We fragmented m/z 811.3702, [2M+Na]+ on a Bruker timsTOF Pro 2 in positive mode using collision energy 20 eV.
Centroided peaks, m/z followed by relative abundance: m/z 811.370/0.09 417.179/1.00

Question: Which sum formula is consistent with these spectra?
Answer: C23H26N2O4
